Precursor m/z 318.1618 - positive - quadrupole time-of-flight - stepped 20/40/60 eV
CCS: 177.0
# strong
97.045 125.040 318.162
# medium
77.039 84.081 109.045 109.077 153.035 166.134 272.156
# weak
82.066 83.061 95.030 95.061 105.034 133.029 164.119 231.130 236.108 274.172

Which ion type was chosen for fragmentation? [M+H]+
neutral_monoisotopic_mass: 317.1540
State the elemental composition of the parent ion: C17H21FN3O2+
Top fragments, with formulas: 272.156 C16H19FN3+, 166.134 C9H16N3+, 125.040 C7H6FO+, 97.045 C6H6F+, 77.039 C6H5+
Write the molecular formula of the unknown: C17H20FN3O2
Which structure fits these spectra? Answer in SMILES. Cn1nccc1C1CCN(C(C(=O)O)c2ccccc2F)CC1
